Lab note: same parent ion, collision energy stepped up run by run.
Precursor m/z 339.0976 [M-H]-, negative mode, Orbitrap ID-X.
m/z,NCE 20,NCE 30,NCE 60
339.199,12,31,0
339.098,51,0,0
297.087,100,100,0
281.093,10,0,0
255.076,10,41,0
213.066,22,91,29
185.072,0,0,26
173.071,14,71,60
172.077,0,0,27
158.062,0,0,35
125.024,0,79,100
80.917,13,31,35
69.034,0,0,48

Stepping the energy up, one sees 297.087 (C16H13N2O4-) lose its lead to 125.024 (C6H5O3-).
What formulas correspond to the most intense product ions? 297.087 C16H13N2O4-; 213.066 C12H9N2O2-; 185.072 C11H9N2O-; 173.071 C10H9N2O-; 158.062 C10H8NO-; 125.024 C6H5O3-; 69.034 C4H5O-
Formula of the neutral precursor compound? C18H16N2O5
Deduced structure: Cc1cc(=O)c(OCC(=O)Nc2ccc3c(C)cc(=O)[nH]c3c2)co1
